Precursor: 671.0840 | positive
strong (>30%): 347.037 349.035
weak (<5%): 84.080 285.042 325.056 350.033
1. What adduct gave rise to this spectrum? [2M+Na]+
2. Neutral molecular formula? C15H11ClF2N2O2
3. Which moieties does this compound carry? amide; benzene ring; aryl fluoride; aryl chloride
4. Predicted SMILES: c1c(Cl)ccc(F)c1C(=O)Nc1ccc(F)c(NC(C)=O)c1
5. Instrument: Bruker timsTOF Pro 2
6. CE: 60 eV
7. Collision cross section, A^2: 229.9
